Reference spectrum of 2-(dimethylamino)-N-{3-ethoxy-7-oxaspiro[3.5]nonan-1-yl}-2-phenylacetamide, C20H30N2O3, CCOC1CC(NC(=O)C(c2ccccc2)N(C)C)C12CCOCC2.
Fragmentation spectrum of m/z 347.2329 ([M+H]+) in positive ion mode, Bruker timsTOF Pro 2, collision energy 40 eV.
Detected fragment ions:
strong (>30%): 134.097
medium (5-30%): 132.082 105.071
weak (<5%): 91.055
CCS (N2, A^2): 188.0
